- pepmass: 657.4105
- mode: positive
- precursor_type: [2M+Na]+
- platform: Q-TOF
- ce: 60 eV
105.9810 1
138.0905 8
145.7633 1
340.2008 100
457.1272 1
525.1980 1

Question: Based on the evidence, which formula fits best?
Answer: C18H27N3O2
Question: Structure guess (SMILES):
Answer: CN1CCC(NC(=O)NC2CCCCC2O)C1c1ccccc1
